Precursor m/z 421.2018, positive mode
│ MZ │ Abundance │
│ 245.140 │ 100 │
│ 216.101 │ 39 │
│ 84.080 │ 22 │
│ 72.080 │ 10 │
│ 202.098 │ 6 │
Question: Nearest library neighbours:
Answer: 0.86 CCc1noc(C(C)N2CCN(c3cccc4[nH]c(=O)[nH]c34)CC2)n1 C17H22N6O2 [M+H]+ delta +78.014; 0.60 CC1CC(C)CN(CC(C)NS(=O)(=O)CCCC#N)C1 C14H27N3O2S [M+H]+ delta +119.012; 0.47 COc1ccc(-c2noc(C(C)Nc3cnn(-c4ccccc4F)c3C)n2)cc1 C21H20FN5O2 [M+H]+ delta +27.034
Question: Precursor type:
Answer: [M+Na]+
Question: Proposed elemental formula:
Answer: C22H27FN4O2
Question: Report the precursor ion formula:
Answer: C22H27FN4NaO2+
Question: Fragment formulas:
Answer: 84.080 C5H10N+; 72.080 C4H10N+
Question: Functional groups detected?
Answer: amide; tertiary amine; benzene ring; pyridine; piperidine; pyrrolidine; aryl fluoride
Question: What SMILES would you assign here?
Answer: CN(C(=O)c1cc2cccnc2cc1F)C1CCN(CC(=O)N2CCCC2)CC1
Question: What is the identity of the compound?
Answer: 7-fluoro-N-methyl-N-{1-[2-oxo-2-(pyrrolidin-1-yl)ethyl]piperidin-4-yl}quinoline-6-carboxamide
Question: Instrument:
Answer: Orbitrap ID-X
Question: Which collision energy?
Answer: NCE 45%
